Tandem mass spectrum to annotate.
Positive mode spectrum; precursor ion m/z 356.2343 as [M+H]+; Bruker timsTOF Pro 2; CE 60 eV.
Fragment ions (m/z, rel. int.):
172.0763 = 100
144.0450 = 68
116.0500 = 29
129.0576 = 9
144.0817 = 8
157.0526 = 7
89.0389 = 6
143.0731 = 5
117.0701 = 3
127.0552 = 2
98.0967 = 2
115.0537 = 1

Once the [M+H]+ adduct is accounted for, M = 356.2343 - 1.0073 = 355.2270 Da.
The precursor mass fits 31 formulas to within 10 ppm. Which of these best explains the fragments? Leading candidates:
C12H31FN7O2P +2.6 ppm, 34%
C21H29N3O2 +2.9 ppm, 100%
C16H30ClN7 +5.4 ppm, 77%
C14H26FN9O +7.3 ppm, 29%
C26H29N -8.4 ppm, 27%
Since C21H29N3O2 explains more fragment intensity than any rival, it was chosen (+2.9 ppm, RDBE 9).
Sub-formulas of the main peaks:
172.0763 C11H10NO+, loss of C10H20N2O
157.0526 C10H7NO+, loss of C11H23N2O
144.0817 C10H10N+, loss of C11H20N2O2
144.0450 C9H6NO+, loss of C12H24N2O
143.0731 C10H9N+, loss of C11H21N2O2
129.0576 C9H7N+, loss of C12H23N2O2
116.0500 C8H6N+, loss of C13H24N2O2
Taken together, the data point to C1(NC(=O)c2cn(CC)c3ccccc23)CCN(CC2CCOC2)CC1 (C21H29N3O2).
